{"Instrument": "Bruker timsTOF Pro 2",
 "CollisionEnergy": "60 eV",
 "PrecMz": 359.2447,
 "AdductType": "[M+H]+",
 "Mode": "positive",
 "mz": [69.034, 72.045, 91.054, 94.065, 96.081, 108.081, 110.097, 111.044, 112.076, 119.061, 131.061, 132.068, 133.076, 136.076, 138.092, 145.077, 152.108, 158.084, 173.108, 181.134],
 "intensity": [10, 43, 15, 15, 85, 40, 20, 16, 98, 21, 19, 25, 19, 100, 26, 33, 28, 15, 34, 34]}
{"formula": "C20H30N4O2", "name": "2-{3-hydroxy-1-[(1-propyl-1H-1,3-benzodiazol-2-yl)methyl]piperidin-3-yl}-N,N-dimethylacetamide", "smiles": "CCCn1c(CN2CCCC(O)(CC(=O)N(C)C)C2)nc2ccccc21"}
